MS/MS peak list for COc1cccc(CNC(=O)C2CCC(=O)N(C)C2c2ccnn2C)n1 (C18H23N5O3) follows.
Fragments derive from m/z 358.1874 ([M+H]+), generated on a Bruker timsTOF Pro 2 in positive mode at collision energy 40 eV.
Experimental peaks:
30-100% | 147.056 [C8H7N2O+]; 122.061 [C7H8NO+]; 189.067 [C10H9N2O2+]; 161.071 [C9H9N2O+]
5-30% | 163.087 [C9H11N2O+]; 121.076 [C7H9N2+]; 194.129 [C10H16N3O+]; 124.087 [C6H10N3+]; 192.114 [C10H14N3O+]; 135.092 [C8H11N2+]; 220.109 [C11H14N3O2+]; 165.067 [C8H9N2O2+]
